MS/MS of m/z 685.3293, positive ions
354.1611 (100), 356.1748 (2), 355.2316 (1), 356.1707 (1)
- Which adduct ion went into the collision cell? [2M+Na]+
- Composition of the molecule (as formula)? C18H22FN3O2
- MS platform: Bruker timsTOF Pro 2
- CE: 60 eV
- CCS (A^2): 269.9
